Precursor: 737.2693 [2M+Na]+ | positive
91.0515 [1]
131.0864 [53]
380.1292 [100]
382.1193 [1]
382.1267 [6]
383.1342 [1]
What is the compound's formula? C20H23NO3S. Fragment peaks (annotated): 380.1292 C20H23NNaO3S+, 131.0864 C10H11+. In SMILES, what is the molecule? CCS(=O)(=O)c1cccc(CC(=O)NCc2ccc(C3CC3)cc2)c1. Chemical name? N-[(4-cyclopropylphenyl)methyl]-2-[3-(ethanesulfonyl)phenyl]acetamide. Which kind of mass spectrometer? Bruker timsTOF Pro 2. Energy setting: 60 eV. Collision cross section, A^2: 265.6.
